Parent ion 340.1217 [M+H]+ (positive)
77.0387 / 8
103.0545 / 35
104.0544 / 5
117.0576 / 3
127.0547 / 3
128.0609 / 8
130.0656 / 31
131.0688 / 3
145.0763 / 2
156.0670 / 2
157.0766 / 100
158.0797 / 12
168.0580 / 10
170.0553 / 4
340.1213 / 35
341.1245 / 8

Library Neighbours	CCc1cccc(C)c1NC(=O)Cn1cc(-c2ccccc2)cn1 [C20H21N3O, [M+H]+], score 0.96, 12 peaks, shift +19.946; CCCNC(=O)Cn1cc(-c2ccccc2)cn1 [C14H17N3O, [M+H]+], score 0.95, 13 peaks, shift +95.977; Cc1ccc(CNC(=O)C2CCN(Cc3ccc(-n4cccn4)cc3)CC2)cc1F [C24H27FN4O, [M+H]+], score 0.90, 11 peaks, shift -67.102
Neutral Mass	339.1138
Candidate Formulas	C19H18ClN3O (+1.7 ppm), C7H20F3N7OS2 (+6.3 ppm), C8H20ClF2N5O5 (+6.8 ppm), C13H25NO5S2 (-8.8 ppm); 64 CHNOPSFCl formulas within 10 ppm
Formula	C19H18ClN3O
Diagnostic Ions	77.0387 = phenyl
Groups	amide; benzene ring; pyrazole; aryl chloride
Smiles	Cc1cc(C)c(NC(=O)Cn2cc(-c3ccccc3)cn2)c(Cl)c1
Instrument	Bruker timsTOF Pro 2
Collision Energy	20/40/60 eV combined
Ccs	184.9
